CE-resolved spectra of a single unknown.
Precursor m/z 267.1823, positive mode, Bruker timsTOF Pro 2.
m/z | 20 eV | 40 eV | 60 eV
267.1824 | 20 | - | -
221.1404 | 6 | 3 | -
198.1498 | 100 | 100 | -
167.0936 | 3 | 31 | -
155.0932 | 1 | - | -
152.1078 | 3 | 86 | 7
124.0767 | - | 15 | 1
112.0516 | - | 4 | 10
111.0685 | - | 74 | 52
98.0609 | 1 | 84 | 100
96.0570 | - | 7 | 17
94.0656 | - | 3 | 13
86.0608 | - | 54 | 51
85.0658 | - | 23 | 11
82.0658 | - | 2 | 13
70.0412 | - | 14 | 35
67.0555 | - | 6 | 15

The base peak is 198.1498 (C11H20NO2+) when the collision energy is low and 98.0609 (C5H8NO+) when it is high.
Question: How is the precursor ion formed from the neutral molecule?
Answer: [M+H]+
Question: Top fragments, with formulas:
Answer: 198.1498 C11H20NO2+; 167.0936 C7H11N4O+; 152.1078 C9H14NO+; 124.0767 C7H10NO+; 111.0685 C4H7N4+; 98.0609 C5H8NO+; 96.0570 C4H6N3+; 94.0656 C6H8N+
Question: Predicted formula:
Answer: C13H22N4O2
Question: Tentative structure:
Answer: C1COCC(c2nc[nH]n2)N1CC1CC(OCC)C1
